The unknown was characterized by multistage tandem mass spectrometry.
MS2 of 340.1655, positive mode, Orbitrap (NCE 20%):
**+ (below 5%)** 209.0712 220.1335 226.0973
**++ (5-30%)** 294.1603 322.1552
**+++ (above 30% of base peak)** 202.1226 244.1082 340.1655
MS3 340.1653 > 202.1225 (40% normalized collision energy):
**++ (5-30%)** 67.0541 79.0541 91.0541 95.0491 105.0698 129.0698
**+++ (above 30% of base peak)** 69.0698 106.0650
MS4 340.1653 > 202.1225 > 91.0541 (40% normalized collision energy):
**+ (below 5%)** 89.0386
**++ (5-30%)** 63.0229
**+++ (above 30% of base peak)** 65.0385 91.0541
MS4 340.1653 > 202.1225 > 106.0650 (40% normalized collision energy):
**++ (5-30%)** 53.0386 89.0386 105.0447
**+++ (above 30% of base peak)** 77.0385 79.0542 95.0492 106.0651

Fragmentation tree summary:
C19H22N3O3+ -(C6H6N2O2)-> C13H16NO+ -(C6H9NO)-> C7H7+
C19H22N3O3+ -(C6H6N2O2)-> C13H16NO+ -(C6H8O)-> C7H8N+
adduct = [M+H]+
formula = C19H21N3O3
smiles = O=C(O)c1cccc(NCc2cccc(NC(=O)C3CCCC3)c2)n1
